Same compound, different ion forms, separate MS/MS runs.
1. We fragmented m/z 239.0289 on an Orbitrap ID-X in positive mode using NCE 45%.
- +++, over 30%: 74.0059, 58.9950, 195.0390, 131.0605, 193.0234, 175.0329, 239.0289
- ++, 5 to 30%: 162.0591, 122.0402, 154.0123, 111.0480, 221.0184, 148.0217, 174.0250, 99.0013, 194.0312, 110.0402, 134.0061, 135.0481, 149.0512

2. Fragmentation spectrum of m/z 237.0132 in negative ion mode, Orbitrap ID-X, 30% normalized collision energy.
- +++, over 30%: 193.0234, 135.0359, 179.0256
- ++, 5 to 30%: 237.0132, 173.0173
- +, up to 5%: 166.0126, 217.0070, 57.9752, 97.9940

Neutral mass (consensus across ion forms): 238.0216 from 239.0289 as [M+H]+; 238.0205 from 237.0132 as [M-H]-
Empirical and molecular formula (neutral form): C10H7FN2O2S
Label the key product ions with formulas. from the [M+H]+ precursor, 195.0390 C9H8FN2S+, 193.0234 C9H6FN2S+, 175.0329 C9H7N2S+, 122.0402 C7H5FN+, 111.0480 C6H6FN+
Proposed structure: O=C(O)c1ccc(Nc2nccs2)cc1F
Exam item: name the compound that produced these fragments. 2-fluoro-4-[(1,3-thiazol-2-yl)amino]benzoic acid
